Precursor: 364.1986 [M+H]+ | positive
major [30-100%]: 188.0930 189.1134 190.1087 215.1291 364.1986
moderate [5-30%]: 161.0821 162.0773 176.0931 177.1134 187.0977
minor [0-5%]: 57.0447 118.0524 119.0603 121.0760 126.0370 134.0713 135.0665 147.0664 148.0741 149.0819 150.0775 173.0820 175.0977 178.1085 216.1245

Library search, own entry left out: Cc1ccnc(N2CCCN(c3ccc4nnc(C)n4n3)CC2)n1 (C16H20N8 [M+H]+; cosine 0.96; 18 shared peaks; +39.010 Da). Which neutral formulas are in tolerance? C18H21N9 (-1.8 ppm), C16H30ClN3O4 (-3.2 ppm), C19H32Cl2FN (+4.8 ppm); 20 CHNOPSFCl formulas within 5 ppm. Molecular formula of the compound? C18H21N9. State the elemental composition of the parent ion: C18H22N9+. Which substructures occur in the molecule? pyrazole. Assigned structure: Cc1cc2c(N3CCCN(c4ccc5nnc(C)n5n4)CC3)nccn2n1. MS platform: Orbitrap ID-X. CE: NCE 45.
